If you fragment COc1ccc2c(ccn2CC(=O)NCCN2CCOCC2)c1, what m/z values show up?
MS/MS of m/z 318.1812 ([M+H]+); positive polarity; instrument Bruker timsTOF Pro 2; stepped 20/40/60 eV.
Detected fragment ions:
- +++ [30-100%]: 160.077 [C10H10NO+], 318.182 [C17H24N3O3+], 117.058 [C8H7N+], 231.113 [C13H15N2O2+]
- ++ [5-30%]: 145.053 [C9H7NO+], 147.069 [C9H9NO+]
- + [0-5%]: 162.092 [C10H12NO+], 132.045 [C8H6NO+]
Collision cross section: 175.9
